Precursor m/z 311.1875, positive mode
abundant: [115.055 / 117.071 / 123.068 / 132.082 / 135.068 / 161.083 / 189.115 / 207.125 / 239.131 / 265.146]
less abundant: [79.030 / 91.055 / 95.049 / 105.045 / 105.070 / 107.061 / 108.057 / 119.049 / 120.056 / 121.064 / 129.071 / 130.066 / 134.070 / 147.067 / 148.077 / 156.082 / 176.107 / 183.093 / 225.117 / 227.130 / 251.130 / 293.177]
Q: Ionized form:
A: [M+H]+
Q: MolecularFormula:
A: C18H22N4O
Q: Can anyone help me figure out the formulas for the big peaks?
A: 189.115 C10H13N4+; 161.083 C8H9N4+; 135.068 C6H7N4+; 123.068 C5H7N4+; 117.071 C9H9+
Q: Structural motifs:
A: alcohol; benzene ring; pyrrolidine; pyrimidine
Q: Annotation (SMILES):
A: OCC1CCCN1c1cc(N2CCc3ccccc3C2)ncn1
Q: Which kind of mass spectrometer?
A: Bruker timsTOF Pro 2
Q: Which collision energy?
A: 60 eV
Q: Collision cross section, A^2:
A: 178.7
